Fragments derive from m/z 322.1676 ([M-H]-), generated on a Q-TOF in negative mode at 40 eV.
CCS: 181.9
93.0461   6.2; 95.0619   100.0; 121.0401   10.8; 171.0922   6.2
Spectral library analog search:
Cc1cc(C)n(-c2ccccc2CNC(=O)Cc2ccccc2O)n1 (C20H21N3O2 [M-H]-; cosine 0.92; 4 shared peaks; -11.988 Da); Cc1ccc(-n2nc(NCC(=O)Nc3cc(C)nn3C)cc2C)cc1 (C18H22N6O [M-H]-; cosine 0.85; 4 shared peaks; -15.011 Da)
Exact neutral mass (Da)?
323.1746
Q: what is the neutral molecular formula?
C18H21N5O
Annotated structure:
Cc1cc(C)n(-c2ccccc2CNC(=O)Cc2cc(C)[nH]n2)n1
